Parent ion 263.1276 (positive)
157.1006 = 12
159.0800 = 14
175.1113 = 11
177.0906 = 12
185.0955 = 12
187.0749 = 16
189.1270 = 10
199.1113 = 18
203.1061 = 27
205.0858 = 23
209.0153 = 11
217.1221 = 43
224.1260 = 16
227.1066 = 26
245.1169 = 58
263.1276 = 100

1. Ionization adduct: [M+H-H2O]+
2. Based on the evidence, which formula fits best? C15H20O5
3. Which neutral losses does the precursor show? H2O (water) to 245.1169; CH2O2 (formic acid (or H2O + CO)) to 217.1221
4. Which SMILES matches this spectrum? C=C1C(=O)OC2OC3(C)CCC4C(C)CCC1C24OO3
5. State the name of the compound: Artemisitene
6. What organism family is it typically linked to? Asteraceae
7. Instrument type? Orbitrap ID-X
8. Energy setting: NCE 15
